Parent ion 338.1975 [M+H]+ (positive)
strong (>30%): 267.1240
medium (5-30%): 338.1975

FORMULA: C19H23N5O
FRAGMENTS: 267.1240 C15H15N4O+
NEUTRAL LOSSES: C4H9N (pyrrolidine) to 267.1240
GROUPS: lactam; tertiary amine; pyridine; pyrrolidine; pyrimidine
SMILES: Cc1nc(-c2cccnc2)nc2c1CCC(=O)N2CCN1CCCC1
NAME: 4-METHYL-2-(PYRIDIN-3-YL)-8-[2-(PYRROLIDIN-1-YL)ETHYL]-5H,6H,7H,8H-PYRIDO[2,3-D]PYRIMIDIN-7-ONE
INSTRUMENT: Orbitrap ID-X
COLLISION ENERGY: NCE 30%
